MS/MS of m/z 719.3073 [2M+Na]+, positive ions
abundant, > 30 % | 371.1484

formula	C20H20N4O2
instrument	Bruker timsTOF Pro 2
collision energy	40 eV
ccs	266.5
